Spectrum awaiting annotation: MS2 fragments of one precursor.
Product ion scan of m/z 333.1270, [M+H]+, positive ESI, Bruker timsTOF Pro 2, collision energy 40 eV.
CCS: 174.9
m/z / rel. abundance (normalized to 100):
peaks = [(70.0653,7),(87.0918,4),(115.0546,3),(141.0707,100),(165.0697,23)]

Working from [M+H]+: M = 333.1270 - 1.0073 = 332.1197 Da.
formula_candidates=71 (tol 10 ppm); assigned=C17H20N2O3S; error=+0.8 ppm; rdbe=9
With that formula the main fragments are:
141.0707 C11H9+, loss of C6H12N2O3S
87.0918 C4H11N2+, loss of C13H10O3S
70.0653 C4H8N+, loss of C13H13NO3S; pyrrolinium (proline/pyrrolidine immonium)
Assign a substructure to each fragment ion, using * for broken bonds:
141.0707 *Cc1cccc2ccccc12
87.0918 *NC1CCN(*)C1
70.0653 *C1CCN(*)C1
ID: CS(=O)(=O)NC1CCN(C(=O)Cc2cccc3ccccc23)C1  FORMULA: C17H20N2O3S
